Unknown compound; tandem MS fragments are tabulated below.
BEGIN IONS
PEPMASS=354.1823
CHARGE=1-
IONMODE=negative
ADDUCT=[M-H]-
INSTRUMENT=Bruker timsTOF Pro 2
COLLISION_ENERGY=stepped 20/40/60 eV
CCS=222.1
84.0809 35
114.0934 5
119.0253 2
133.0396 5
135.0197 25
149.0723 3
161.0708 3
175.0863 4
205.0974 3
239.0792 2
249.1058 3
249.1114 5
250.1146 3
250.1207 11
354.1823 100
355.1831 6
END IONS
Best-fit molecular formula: C20H25N3O3. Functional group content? urea, benzene ring, pyridine. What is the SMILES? CC1CN(C(=O)Nc2ccc(OCCc3ccccc3)nc2)CCCO1. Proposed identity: 2-methyl-N-[6-(2-phenylethoxy)pyridin-3-yl]-1,4-oxazepane-4-carboxamide.
